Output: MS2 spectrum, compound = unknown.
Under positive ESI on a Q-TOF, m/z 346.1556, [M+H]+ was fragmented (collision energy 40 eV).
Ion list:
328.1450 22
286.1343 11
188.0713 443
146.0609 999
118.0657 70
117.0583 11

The [M+H]+ assignment implies a neutral mass of 346.1556 - 1.0073 = 345.1483 Da.
59 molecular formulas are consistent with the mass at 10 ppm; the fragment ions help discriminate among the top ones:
C18H20FN3O3 -1.6 ppm, 100%
C21H19N3O2 +1.7 ppm, 100%
C11H17F2N9O2 +2.9 ppm, 100%
C16H19F4N3O +5.5 ppm, 100%
C14H16FN9O +6.2 ppm, 100%
Tied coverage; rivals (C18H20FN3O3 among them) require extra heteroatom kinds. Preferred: C21H19N3O2, +1.7 ppm, RDBE 14.
Fragment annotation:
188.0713 C11H10NO2+, loss of C10H10N2
146.0609 C9H8NO+, loss of C12H12N2O
118.0657 C8H8N+, loss of C13H12N2O2
Parts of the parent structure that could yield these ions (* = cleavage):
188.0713 *C(=O)c1ccc2c(c1)CCN2C(C)=O
118.0657 *c1ccc2c(c1)CCN2*
Answer: 1-acetyl-N-(2-methylquinolin-8-yl)-2,3-dihydro-1H-indole-5-carboxamide; C21H19N3O2; CC(=O)N1CCc2cc(C(=O)Nc3cccc4ccc(C)nc34)ccc21
